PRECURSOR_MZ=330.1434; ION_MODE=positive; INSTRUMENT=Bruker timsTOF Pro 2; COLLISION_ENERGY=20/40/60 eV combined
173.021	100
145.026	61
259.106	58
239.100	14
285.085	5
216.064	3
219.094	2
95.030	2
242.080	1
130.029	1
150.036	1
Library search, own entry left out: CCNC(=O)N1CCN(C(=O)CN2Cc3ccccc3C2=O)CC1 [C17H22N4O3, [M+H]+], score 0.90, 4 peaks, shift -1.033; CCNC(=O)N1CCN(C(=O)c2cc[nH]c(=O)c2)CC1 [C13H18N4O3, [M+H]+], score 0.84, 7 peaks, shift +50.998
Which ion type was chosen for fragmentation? [M+H]+
Exact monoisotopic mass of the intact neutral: 329.1351
Which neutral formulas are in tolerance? C9H23N5O6S (-2.4 ppm), C15H18F3N3O2 (+3.1 ppm), C17H19N3O4 (-4.4 ppm); 48 CHNOPSFCl formulas within 10 ppm
Formula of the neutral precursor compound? C15H18F3N3O2
What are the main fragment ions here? 285.085 C13H12F3N2O2+, 259.106 C12H14F3N2O+, 216.064 C10H9F3NO+, 173.021 C8H4F3O+, 145.026 C7H4F3+
Determine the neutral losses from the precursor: C2H7N (dimethylamine or ethylamine) to 285.085
Write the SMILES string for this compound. CCNC(=O)N1CCN(C(=O)c2ccccc2C(F)(F)F)CC1
